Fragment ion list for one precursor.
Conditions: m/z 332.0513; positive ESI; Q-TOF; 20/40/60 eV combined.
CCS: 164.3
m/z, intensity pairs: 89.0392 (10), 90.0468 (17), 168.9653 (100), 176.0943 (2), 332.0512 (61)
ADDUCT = [M+H]+
FORMULA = C14H14BrN5
SMILES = CCn1cnc2c(NCc3ccccc3Br)ncnc21
